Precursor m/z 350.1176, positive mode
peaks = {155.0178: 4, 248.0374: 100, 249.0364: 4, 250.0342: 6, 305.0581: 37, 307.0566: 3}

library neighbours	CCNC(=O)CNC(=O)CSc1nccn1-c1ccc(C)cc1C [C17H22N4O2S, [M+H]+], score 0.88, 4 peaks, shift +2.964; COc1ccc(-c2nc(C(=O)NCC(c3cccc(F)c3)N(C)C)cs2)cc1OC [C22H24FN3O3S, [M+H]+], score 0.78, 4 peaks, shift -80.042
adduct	[M+H]+
formula	C16H19N3O4S
rdbe	9
smiles	c1cc(C)ccc1S(=O)(=O)n1ccc(C(=O)NCC(=O)NCC)c1
name	N-ethyl-2-{[1-(4-methylbenzenesulfonyl)-1H-pyrrol-3-yl]formamido}acetamide
instrument	Bruker timsTOF Pro 2
collision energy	20 eV
ccs	188.7
